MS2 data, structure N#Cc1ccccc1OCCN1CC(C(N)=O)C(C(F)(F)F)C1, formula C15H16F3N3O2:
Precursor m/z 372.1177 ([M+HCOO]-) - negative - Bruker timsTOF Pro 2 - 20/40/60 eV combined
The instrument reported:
90.033 3
92.014 9
112.019 4
118.030 100
161.072 2
286.101 43
306.104 31
306.111 6
CCS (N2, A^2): 179.4
